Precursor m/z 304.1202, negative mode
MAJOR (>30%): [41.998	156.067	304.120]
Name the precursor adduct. [M-H]-
Calc. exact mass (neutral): 305.1263
Composition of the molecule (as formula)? C16H19NO5
List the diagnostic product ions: 41.998 = cyanate
Structure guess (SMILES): COc1cccc2cc(C(=O)NCC3(O)CCOCC3)oc12
Instrument: Orbitrap ID-X
Energy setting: NCE 20%
